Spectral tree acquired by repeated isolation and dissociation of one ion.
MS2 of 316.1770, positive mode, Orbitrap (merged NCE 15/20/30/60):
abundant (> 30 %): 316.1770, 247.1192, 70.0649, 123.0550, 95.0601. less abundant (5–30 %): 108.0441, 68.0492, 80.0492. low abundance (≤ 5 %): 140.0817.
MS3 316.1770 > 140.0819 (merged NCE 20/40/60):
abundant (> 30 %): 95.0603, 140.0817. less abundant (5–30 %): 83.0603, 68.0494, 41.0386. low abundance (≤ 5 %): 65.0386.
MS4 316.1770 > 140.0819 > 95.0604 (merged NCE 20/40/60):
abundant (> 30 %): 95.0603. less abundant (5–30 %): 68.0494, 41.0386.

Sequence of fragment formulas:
C16H22N5O2+ -(C10H12N2O)-> C6H10N3O+ -(CH3NO)-> C5H7N2+
- So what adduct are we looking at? [M+H]+
- Provide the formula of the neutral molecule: C16H21N5O2
- Candidate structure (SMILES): Cc1cnn(CC(=O)NCc2ccncc2OC2CCNC2)c1
- Name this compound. 2-(4-methyl-1H-pyrazol-1-yl)-N-({3-[(3S)-pyrrolidin-3-yloxy]pyridin-4-yl}methyl)acetamide
